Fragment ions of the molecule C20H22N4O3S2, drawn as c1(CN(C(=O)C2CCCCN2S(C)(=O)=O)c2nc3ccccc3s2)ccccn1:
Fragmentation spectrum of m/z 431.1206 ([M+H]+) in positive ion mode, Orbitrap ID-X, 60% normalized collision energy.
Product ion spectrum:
strong (> 30 %)	84.0806; 162.0583
medium (5–30 %)	83.0728; 110.0599; 225.0483; 242.0748
weak (≤ 5 %)	56.0494
